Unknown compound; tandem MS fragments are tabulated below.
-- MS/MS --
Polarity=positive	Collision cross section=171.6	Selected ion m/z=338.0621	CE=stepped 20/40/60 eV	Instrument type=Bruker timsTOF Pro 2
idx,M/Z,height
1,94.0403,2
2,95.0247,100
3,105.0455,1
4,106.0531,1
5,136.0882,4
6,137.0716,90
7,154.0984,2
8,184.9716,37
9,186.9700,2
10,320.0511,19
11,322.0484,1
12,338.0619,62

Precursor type [M+H]+; M(neutral) = 338.0621 - 1.0073 = 337.0548 Da.
Allowing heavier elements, C13H16BrN5O fits at +3.0 ppm (RDBE 8).
Interpretation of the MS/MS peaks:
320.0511 C13H15BrN5+, loss of water (H2O)
184.9716 C6H6BrN2+, loss of C7H11N3O
137.0716 C7H9N2O+, loss of C6H8BrN3
136.0882 C7H10N3+, loss of C6H7BrN2O
95.0247 C4H3N2O+, loss of C9H14BrN3
Candidate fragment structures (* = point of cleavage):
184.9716 *C(C)c1ncc(Br)cn1
137.0716 *C(=O)c1ccn(C(C)C)n1
95.0247 *C(=O)c1ccn(*)n1
Taken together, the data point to CC(NC(=O)c1ccn(C(C)C)n1)c1ncc(Br)cn1 (C13H16BrN5O).
